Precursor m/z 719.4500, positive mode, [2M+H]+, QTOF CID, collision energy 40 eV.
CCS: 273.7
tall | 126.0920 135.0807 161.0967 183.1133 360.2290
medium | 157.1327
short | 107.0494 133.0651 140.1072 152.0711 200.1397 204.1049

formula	C20H29N3O3
precursor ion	C40H59N6O6+
fragments	360.2290 C20H30N3O3+; 183.1133 C9H15N2O2+; 161.0967 C11H13O+; 157.1327 C8H17N2O+; 140.1072 C8H14NO+; 135.0807 C9H11O+; 133.0651 C9H9O+; 126.0920 C7H12NO+
groups	amide; urea; benzene ring; piperidine
name	N-[(1R,2S)-2-(4-ethoxyphenyl)cyclopropyl]-4-[(methylcarbamoyl)methyl]piperidine-1-carboxamide
smiles	CCOc1ccc(C2CC2NC(=O)N2CCC(CC(=O)NC)CC2)cc1
